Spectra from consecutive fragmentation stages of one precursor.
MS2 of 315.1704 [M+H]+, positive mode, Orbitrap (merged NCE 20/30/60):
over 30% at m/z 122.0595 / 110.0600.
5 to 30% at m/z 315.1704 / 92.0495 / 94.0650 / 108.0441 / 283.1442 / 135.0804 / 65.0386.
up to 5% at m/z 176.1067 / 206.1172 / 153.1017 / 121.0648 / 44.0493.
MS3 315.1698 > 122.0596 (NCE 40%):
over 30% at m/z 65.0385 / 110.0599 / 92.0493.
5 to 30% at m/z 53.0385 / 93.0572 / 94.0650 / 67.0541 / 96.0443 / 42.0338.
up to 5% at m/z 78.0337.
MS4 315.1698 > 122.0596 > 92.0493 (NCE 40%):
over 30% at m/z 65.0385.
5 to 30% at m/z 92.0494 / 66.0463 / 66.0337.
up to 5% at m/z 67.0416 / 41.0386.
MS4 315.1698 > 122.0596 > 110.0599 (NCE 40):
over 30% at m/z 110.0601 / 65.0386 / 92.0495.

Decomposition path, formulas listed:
C18H23N2O3+ -(C11H15NO2)-> C7H8NO+ -(CH2O)-> C6H6N+
C18H23N2O3+ -(C11H15NO2)-> C7H8NO+ -(C)-> C6H8NO+
1. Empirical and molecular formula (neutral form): C18H22N2O3
2. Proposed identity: 3-(3-METHOXYPHENYL)-N-[(2-METHOXYPYRIDIN-3-YL)METHYL]-N-METHYLPROPANAMIDE
3. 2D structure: COc1cccc(CCC(=O)N(C)Cc2cccnc2OC)c1
